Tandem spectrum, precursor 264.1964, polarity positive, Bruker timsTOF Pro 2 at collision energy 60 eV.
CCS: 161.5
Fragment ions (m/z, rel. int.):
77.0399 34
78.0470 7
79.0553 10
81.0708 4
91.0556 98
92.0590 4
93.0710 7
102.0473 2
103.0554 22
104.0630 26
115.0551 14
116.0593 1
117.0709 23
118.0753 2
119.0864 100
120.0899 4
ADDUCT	[M+H]+
NEUTRAL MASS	263.1885
PRECURSOR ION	C16H26NO2+
DIAGNOSTIC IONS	91.0556 = benzyl/tropylium, 77.0399 = phenyl
FORMULA	C16H25NO2
GROUPS	alcohol; secondary amine; benzene ring
SMILES	Cc1cccc(C)c1CNC1(CCO)CCOCC1
NAME	2-(4-{[(2,6-dimethylphenyl)methyl]amino}oxan-4-yl)ethan-1-ol
